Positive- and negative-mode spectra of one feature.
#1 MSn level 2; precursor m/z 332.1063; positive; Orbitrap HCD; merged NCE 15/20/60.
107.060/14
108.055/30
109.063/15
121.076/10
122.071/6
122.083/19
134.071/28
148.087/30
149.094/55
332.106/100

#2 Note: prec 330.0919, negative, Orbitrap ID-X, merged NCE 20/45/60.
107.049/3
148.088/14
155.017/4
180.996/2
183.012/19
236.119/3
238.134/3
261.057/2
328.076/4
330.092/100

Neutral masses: 331.0990 from 332.1063 as [M+H]+, 331.0992 from 330.0919 as [M-H]-.
{"formula": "C16H17N3O3S", "fragments": "from the [M-H]- precursor, 183.012 C8H7O3S-, 155.017 C7H7O2S-, 148.088 C8H10N3-", "smiles": "C1OCc2cc(S(=O)(=O)Nc3cnc(CC4CC4)nc3)ccc21"}
